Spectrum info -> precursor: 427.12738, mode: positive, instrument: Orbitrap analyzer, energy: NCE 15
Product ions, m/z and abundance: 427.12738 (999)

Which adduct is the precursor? [M+H]+
What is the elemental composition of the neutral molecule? C20H19ClN6O3
Best-matching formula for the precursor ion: C20H20ClN6O3+
Structural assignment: Cn1c(=O)c(C(=O)N2CCN(c3ccccn3)CC2)nn(-c2ccc(Cl)cc2)c1=O
